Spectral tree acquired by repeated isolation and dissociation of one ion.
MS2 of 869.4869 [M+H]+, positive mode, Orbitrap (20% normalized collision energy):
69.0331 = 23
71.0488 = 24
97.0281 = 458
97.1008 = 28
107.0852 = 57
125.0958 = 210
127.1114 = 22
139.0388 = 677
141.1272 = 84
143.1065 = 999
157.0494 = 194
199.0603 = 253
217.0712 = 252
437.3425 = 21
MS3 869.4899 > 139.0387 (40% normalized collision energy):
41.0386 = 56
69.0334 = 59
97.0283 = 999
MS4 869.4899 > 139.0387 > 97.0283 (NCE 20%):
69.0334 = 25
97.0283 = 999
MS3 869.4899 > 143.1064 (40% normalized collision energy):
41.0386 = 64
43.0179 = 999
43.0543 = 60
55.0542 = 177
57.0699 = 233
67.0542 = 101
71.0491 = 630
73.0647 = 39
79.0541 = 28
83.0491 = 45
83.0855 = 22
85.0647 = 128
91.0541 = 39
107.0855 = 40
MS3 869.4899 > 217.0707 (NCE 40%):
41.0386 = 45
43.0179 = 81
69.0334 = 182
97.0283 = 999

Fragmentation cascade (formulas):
C45H73O16+ -(C38H66O13)-> C7H7O3+ -(C2H2O)-> C5H5O2+
C45H73O16+ -(C37H58O14)-> C8H15O2+
C45H73O16+ -(C36H60O10)-> C9H13O6+
- Molecular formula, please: C45H72O16
- State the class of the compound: Steroidal glycosides
- Deduced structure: CC(=O)OC1COC(OC2CCC34CC35CCC3(C)C(C6(C)CCC(C(C)(C)O)O6)C(O)CC3(C)C5CC(OC3OC(CO)C(O)C(O)C3O)C4C2(C)C)C(OC(C)=O)C1O
- Proper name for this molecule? Isoastragaloside I
